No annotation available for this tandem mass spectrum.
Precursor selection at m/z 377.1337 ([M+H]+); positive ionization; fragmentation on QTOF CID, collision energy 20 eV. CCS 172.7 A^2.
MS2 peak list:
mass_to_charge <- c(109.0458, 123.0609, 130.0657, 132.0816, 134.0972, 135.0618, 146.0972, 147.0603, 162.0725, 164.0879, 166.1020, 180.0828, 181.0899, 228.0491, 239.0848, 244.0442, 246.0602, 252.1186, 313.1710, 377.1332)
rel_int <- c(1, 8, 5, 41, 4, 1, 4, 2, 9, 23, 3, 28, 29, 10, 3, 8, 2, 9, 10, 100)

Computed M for [M+H]+: 377.1337 - 1.0073 = 376.1264
Accurate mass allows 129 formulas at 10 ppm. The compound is C19H21FN2O3S (+1.9 ppm, 10 rings plus double bonds).
Observed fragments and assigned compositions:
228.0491 C10H11FNO2S+, loss of C9H11NO
180.0828 C10H11FNO+, loss of C9H11NO2S
164.0879 C10H11FN+, loss of C9H11NO3S
162.0725 C10H9FN+, loss of C9H13NO3S
123.0609 C8H8F+, loss of C11H14N2O3S
Structural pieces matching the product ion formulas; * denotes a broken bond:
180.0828 *N1CCOC(c2ccc(F)cc2)C1
123.0609 *CC(*)c1ccc(F)cc1
Solution: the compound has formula C19H21FN2O3S and SMILES c1(F)ccc(C2CN(S(=O)(=O)N3CCc4ccccc4C3)CCO2)cc1.
